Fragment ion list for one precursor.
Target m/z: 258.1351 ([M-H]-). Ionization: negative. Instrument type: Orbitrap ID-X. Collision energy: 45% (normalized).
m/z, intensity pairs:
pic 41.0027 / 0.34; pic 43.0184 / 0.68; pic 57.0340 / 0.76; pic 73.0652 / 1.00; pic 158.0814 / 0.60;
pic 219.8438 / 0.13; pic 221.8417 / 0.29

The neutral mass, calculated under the [M-H]- assumption, is 258.1351 + 1.0073 = 259.1424 Da.
Mass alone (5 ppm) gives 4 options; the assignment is C12H21NO5, error +1.6 ppm, RDBE 3.
Assigned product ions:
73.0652 C4H9O-, loss of C8H11NO4
57.0340 C3H5O-, loss of C9H15NO4
43.0184 C2H3O-, loss of C10H17NO4
41.0027 C2HO-, loss of C10H19NO4
The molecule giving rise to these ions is CC(C)(C)OC(=O)N1CC(C(=O)O)OC(C)(C)C1 (C12H21NO5).
